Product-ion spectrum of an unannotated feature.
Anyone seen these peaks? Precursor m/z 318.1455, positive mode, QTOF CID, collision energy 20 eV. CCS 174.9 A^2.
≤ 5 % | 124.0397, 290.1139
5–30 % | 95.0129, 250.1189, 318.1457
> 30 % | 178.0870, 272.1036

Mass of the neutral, [M+H]+ basis: 318.1455 - 1.0073 = 317.1382 Da
Within 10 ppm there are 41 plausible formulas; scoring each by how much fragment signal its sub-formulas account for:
C9H19N9O2S -0.1 ppm, 100%
C16H19N3O4 +2.1 ppm, 100%
C14H24NO5P -3.1 ppm, 100%
Fragment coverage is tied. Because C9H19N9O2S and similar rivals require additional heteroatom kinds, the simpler C16H19N3O4 is chosen (+2.1 ppm; RDBE 9).
Product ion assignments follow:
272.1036 C14H14N3O3+, loss of ethanol (C2H6O)
250.1189 C12H16N3O3+, loss of C4H4O
178.0870 C10H12NO2+, loss of C6H8N2O2
95.0129 C5H3O2+, loss of C11H17N3O2
These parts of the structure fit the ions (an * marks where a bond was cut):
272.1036 *C(=O)c1cnn(C2CCCN(C(=O)c3ccco3)C2)c1
250.1189 *C(=O)N1CCCC(n2cc(C(=O)OCC)cn2)C1
178.0870 *C1CCCN(C(=O)c2ccco2)C1
95.0129 *C(=O)c1ccco1
Note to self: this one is c1c(C(=O)OCC)cnn1C1CCCN(C(=O)c2ccco2)C1, C16H19N3O4.
